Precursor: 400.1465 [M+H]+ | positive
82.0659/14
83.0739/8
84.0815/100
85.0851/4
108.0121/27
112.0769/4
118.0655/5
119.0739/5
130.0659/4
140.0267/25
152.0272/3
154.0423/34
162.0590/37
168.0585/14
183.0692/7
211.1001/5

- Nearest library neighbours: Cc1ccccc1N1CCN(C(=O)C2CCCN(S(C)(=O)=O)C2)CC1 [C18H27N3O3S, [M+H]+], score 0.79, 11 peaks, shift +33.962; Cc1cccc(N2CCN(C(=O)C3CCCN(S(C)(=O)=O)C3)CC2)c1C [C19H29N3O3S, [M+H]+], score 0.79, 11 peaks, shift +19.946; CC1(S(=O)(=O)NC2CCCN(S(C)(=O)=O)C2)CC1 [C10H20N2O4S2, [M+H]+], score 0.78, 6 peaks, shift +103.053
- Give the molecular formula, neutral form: C18H26ClN3O3S
- Annotated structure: C1CN(S(C)(=O)=O)CCC1C(=O)N1CCCN(c2ccccc2Cl)CC1
- Instrument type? Bruker timsTOF Pro 2
- Collision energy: 60 eV
- CCS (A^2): 181.3
